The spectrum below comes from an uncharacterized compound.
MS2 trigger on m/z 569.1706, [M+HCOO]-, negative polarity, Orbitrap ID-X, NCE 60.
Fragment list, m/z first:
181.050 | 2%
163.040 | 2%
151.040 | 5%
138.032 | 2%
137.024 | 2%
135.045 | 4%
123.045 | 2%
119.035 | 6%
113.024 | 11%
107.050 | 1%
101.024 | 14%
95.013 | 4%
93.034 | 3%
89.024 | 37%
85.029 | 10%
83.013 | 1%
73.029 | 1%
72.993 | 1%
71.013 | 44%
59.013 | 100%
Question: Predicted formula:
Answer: C21H32O15
Question: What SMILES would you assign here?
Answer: OCC1=CC(O)C2(OC3OC(CO)C(O)C(O)C3O)C=COC(OC3OC(CO)C(O)C(O)C3O)C12
Question: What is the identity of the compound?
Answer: Melittoside
Question: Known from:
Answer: Rehmannia glutinosa, Volkameria inermis, Plantago subulata, Plantago media and others
